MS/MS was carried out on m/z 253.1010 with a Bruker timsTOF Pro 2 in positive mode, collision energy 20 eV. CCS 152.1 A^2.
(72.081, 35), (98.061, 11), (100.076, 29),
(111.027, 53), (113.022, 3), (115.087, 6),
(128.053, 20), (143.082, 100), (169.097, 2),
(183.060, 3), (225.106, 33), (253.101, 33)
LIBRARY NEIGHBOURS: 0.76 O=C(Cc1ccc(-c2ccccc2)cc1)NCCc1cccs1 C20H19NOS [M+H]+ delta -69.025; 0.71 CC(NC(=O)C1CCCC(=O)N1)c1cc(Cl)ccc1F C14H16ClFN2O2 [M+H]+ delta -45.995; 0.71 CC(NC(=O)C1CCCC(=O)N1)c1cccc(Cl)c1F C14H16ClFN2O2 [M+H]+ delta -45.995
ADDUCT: [M+H-NH3]+
FORMULA: C12H19N3O2S
FRAGMENTS: 225.106 C11H17N2OS+; 143.082 C6H11N2O2+; 128.053 C6H10NS+; 115.087 C5H11N2O+; 111.027 C6H7S+; 100.076 C5H10NO+; 98.061 C5H8NO+; 72.081 C4H10N+
NEUTRAL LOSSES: CO (carbon monoxide) to 225.106
RDBE: 5
SMILES: CC(C)(CNC(=O)NCCc1cccs1)C(N)=O
